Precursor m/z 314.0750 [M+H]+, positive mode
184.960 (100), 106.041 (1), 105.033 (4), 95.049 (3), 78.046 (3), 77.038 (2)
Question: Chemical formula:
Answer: C14H20BrNO2
Question: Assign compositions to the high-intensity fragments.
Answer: 184.960 C7H6BrO+
Question: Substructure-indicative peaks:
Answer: 77.038 = phenyl
Question: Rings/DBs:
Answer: 5
Question: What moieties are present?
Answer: secondary amine, benzene ring, aryl bromide
Question: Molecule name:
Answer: N-(3-bromo-4-ethoxybenzyl)-N-(tetrahydro-2-furanylmethyl)amine
Question: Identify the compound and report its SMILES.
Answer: CCOc1ccc(CNCC2CCCO2)cc1Br
Question: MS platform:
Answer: Orbitrap ID-X
Question: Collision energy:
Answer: NCE 60
